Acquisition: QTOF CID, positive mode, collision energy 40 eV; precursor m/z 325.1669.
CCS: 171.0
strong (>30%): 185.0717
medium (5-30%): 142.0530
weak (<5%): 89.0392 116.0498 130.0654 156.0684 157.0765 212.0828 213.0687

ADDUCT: [M+H]+
NEUTRAL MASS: 324.1586
PRECURSOR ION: C18H21N4O2+
FRAGMENTS: 212.0828 C12H10N3O+, 185.0717 C11H9N2O+, 142.0530 C9H6N2+
FORMULA: C18H20N4O2
RDBE: 11
GROUPS: amide, nitrile, benzene ring
SMILES: CCN(CC(C)C#N)C(=O)c1nn(-c2ccccc2)c(C)cc1=O
